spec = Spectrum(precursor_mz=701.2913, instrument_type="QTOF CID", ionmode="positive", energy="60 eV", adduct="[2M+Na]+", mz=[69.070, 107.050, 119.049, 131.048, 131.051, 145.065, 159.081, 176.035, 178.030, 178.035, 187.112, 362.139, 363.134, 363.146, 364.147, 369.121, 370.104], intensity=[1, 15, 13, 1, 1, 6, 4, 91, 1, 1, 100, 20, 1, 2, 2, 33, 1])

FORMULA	C17H25NO4S
RDBE	6
SMILES	COC(C)CS(=O)(=O)NC1CC2(CCCC2)Oc2ccccc21
